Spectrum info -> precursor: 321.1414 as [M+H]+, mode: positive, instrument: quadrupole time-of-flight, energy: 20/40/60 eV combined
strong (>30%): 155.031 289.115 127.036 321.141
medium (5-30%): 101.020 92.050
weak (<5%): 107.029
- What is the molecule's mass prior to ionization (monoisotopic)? 320.1336
- Empirical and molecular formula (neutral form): C17H18F2N2O2
- Precursor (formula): C17H19F2N2O2+
- SMILES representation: COCCN(Cc1ccccn1)C(=O)c1cc(F)c(C)cc1F
